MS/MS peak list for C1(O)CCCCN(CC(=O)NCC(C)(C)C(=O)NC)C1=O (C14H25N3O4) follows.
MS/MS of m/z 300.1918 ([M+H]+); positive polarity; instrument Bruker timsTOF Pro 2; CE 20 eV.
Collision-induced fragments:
114.091, 81 | 131.117, 39 | 142.087, 334 | 170.081, 1000 | 269.149, 143 | 282.180, 26 | 300.194, 24
Collision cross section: 171.9
